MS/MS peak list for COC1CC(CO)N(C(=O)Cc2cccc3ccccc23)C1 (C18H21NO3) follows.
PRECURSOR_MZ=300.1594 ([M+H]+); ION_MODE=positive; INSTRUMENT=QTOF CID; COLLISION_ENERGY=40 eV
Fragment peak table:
BIG PEAKS (> 30 %)	141.071 [C11H9+]
MID-SIZE PEAKS (5–30 %)	82.067 [C5H8N+]	100.077 [C5H10NO+]	115.055	132.103 [C6H14NO2+]
Ion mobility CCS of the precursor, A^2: 168.9
